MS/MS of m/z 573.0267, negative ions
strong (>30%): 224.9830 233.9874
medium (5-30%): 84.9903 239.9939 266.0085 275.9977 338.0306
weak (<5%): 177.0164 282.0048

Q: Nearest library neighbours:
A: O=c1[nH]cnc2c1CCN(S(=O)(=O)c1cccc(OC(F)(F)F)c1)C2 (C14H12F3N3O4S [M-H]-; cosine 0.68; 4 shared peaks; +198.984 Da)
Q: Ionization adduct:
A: [M-H]-
Q: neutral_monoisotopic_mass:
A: 574.0344
Q: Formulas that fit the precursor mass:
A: C24H19Cl2F3N2O5S (-0.7 ppm), C30H16F2O6S2 (-2.9 ppm), C35H9F2N2O3P (+3.6 ppm), C36H15ClN2S2 (-4.4 ppm); 470 CHNOPSFCl formulas within 5 ppm
Q: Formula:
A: C24H19Cl2F3N2O5S
Q: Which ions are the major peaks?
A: 282.0048 C9H7F3NO4S-, 84.9903 CF3O-
Q: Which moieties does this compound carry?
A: alcohol; sulfonamide; benzene ring; indole; trifluoromethyl; aryl chloride
Q: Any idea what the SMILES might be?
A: O=S(=O)(NC1COCC(n2c3ccc(Cl)cc3c3cc(Cl)ccc32)C1O)c1ccc(OC(F)(F)F)cc1
Q: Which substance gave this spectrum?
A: Anticancer agent 7
Q: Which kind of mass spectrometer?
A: Orbitrap ID-X
Q: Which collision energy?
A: 45% (normalized)
